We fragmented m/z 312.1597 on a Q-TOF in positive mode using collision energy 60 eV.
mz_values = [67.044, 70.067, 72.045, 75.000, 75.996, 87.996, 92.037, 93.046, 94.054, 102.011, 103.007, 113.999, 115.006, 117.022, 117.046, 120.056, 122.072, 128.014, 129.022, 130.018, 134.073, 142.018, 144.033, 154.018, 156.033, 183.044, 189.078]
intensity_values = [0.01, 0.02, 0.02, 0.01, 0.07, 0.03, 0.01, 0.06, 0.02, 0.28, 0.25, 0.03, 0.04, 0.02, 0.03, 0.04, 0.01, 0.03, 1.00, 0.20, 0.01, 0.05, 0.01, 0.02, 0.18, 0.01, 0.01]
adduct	[M+H]+
formula	C14H22ClN5O
groups	aniline nitrogen; urea; piperazine; pyrimidine; aryl chloride
smiles	CCN(C(=O)N1CCN(c2ncncc2Cl)CC1)C(C)C
name	4-(5-chloropyrimidin-4-yl)-N-ethyl-N-(propan-2-yl)piperazine-1-carboxamide
